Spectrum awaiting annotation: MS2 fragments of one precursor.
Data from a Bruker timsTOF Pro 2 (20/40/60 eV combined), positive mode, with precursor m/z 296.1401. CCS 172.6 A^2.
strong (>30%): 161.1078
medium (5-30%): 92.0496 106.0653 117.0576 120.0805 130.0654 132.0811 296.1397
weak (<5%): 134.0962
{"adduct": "[M+H]+", "precursor_ion": "C17H18N3O2+", "formula": "C17H17N3O2", "rdbe": "11", "smiles": "c1cncc(C2CCN(Cc3cc(-c4ccco4)on3)C2)c1", "name": "3-(1-{[5-(furan-2-yl)-1,2-oxazol-3-yl]methyl}pyrrolidin-3-yl)pyridine"}
